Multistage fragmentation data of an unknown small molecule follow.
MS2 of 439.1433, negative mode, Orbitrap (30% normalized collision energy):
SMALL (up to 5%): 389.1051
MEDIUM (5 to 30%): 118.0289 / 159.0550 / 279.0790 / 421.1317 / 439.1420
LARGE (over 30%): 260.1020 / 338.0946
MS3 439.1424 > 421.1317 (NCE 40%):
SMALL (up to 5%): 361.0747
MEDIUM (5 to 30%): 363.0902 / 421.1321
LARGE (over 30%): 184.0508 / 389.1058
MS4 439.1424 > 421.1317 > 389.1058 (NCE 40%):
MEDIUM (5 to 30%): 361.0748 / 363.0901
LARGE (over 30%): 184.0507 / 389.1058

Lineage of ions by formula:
C22H23N4O4S- -(H2O)-> C22H21N4O3S- -(CH4O)-> C21H17N4O2S-
Q: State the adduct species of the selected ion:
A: [M-H]-
Q: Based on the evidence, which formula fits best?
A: C22H24N4O4S
Q: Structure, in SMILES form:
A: COCCNC(=O)c1c(NC(=O)c2cc(-c3ccccc3O)n[nH]2)sc2c1CCCC2
